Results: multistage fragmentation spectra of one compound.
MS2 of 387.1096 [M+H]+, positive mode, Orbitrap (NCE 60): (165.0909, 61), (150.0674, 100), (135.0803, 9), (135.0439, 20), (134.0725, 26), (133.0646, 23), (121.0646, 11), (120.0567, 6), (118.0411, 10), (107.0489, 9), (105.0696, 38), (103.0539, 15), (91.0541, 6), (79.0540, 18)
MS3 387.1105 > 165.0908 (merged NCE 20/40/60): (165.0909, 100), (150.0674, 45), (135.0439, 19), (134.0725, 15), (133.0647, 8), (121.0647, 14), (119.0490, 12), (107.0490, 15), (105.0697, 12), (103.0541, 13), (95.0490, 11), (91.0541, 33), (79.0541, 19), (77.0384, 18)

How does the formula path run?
C20H20ClN2O4+ -(C10H7ClN2O2)-> C10H13O2+
Formula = C20H19ClN2O4
Class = Benzenoids / Benzene and substituted derivatives
Name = 5-(2-chlorophenyl)-N-[2-(3,4-dimethoxyphenyl)ethyl]-1,2-oxazole-3-carboxamide
Smiles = COc1ccc(CCNC(=O)c2cc(-c3ccccc3Cl)on2)cc1OC
